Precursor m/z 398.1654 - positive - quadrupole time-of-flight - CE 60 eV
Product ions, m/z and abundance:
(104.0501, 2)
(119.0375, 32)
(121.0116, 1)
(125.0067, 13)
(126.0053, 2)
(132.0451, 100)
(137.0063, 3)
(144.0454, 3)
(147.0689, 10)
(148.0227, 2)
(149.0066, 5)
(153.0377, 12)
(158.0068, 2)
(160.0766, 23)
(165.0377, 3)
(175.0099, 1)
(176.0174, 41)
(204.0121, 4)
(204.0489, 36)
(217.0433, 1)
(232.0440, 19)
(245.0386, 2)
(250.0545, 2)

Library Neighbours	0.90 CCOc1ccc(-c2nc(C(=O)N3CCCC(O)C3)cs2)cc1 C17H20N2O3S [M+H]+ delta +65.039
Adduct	[M+H]+
Neutral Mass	397.1572
Candidate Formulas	C15H26F3N5S2 (-0.1 ppm), C28H19N3 (+0.6 ppm), C12H27F3N3O6P (-2.1 ppm), C20H23N5O2S (+2.2 ppm), C18H25FN3O4P (+3.7 ppm); 107 CHNOPSFCl formulas within 10 ppm
Formula	C20H23N5O2S
Smiles	n1nccn1CC1CCCN(C(=O)c2csc(-c3ccc(OCC)cc3)n2)C1
Name	1-[2-(4-ethoxyphenyl)-1,3-thiazole-4-carbonyl]-3-[(1H-1,2,3-triazol-1-yl)methyl]piperidine
